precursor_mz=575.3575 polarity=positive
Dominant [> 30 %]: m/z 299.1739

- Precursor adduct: [2M+Na]+
- Top-ranked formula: C16H24N2O2
- Annotated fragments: 299.1739 C16H24N2NaO2+
- What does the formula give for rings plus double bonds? 6
- MS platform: Bruker timsTOF Pro 2
- CE: 20 eV
- CCS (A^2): 263.2
